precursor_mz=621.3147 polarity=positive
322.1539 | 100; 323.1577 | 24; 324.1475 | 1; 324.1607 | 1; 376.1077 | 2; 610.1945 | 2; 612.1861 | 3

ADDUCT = [2M+Na]+
NEUTRAL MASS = 299.1634
FORMULA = C17H21N3O2
INSTRUMENT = Bruker timsTOF Pro 2
COLLISION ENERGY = 20 eV
CCS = 236.6
